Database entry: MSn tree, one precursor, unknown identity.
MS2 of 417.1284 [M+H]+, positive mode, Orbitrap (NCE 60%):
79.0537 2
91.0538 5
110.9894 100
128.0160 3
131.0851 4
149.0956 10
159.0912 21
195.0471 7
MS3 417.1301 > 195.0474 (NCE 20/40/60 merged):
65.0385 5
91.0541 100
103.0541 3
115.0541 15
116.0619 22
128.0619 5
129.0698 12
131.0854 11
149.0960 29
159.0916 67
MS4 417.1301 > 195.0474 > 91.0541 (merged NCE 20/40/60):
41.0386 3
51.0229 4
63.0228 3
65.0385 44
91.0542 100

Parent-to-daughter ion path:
C21H25N2O3S2+ -(C11H14N2OS)-> C10H11O2S+ -(C3H4O2S)-> C7H7+
FORMULA: C21H24N2O3S2
SMILES: O=C(NC1CC2CC1CN2S(=O)(=O)c1ccc2c(c1)CCCC2)c1cccs1
